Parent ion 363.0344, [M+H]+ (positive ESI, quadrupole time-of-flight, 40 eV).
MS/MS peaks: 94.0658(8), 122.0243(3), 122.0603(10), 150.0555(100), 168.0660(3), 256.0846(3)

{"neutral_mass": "362.0266", "fragments": "256.0846 C14H12N2O3+; 150.0555 C8H8NO2+; 122.0603 C7H8NO+; 94.0658 C6H8N+", "formula": "C16H15BrN2O3", "groups": "amide; benzene ring; aryl bromide", "smiles": "c1cc(Br)c2c(c1)N(C(=O)c1coc(C3CCC3)n1)CCO2", "name": "8-bromo-4-(2-cyclobutyl-1,3-oxazole-4-carbonyl)-3,4-dihydro-2H-1,4-benzoxazine"}
